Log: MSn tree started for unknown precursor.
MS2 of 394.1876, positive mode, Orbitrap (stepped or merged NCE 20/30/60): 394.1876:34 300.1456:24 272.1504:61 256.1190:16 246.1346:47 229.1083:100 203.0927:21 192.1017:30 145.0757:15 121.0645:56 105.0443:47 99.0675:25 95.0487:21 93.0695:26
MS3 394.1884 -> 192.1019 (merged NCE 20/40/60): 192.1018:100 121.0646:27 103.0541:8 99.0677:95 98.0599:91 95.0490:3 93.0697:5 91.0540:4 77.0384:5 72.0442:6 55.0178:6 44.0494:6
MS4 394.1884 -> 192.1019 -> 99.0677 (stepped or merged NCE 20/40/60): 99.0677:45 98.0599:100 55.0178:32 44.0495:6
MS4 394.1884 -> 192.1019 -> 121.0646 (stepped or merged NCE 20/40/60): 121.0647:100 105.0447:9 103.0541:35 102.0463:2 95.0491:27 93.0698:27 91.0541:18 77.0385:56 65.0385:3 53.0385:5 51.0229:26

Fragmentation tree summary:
C21H24N5O3+ -(C10H10N4O)-> C11H14NO2+ -(C6H5O)-> C5H9NO+
C21H24N5O3+ -(C10H10N4O)-> C11H14NO2+ -(C3H5NO)-> C8H9O+
Adduct: [M+H]+
Formula: C21H23N5O3
Smiles: CC(Oc1ccccc1)C(=O)NCCn1nc(-c2cccnc2)n(C2CC2)c1=O
